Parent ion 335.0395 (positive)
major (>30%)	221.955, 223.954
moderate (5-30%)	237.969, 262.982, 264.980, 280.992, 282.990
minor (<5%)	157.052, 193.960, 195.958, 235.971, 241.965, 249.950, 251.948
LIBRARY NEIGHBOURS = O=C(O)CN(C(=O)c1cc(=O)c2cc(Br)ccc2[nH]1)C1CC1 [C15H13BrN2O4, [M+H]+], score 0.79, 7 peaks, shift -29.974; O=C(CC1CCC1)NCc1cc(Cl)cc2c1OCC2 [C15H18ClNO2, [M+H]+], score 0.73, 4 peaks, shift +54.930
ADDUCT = [M+H]+
FORMULA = C15H15BrN2O2
FRAGMENTS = 280.992 C11H10BrN2O2+, 262.982 C11H8BrN2O+, 249.950 C10H5BrNO2+, 221.955 C9H5BrNO+, 193.960 C8H5BrN+
SMILES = c1c(C(=O)N(C)CC2CC2)[nH]c2ccc(Br)cc2c1=O
INSTRUMENT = Bruker timsTOF Pro 2
COLLISION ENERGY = 40 eV
CCS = 170.8
